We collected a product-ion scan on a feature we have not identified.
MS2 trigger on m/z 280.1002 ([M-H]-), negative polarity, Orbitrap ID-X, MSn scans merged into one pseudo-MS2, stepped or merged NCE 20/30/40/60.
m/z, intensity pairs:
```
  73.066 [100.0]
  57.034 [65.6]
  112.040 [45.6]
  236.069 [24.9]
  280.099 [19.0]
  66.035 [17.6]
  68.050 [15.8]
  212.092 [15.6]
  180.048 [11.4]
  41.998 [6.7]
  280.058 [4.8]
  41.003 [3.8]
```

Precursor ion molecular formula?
C11H16F2NO5-
Hallmark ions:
41.998 = cyanate
What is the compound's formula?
C11H17F2NO5
In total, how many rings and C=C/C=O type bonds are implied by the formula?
3
Proposed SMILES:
CC(C)(C)OC(=O)N1CC(OC(F)F)CC1C(=O)O
